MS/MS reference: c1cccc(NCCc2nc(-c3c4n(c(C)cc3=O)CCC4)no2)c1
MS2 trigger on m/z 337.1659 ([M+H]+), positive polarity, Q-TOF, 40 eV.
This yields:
190.098 999
175.086 901
106.066 328
232.108 197
204.113 60
79.054 43
176.082 42
216.077 40
CCS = 174.1
